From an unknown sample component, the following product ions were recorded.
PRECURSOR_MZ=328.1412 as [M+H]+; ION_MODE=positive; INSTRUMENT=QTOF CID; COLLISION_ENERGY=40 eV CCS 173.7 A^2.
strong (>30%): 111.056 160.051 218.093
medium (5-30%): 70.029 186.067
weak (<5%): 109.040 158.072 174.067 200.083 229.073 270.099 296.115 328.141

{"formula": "C16H17N5O3", "smiles": "COCCn1c(NC(=O)c2cc(OC)ncn2)nc2ccccc21", "name": "6-methoxy-N-[1-(2-methoxyethyl)-1H-1,3-benzodiazol-2-yl]pyrimidine-4-carboxamide"}
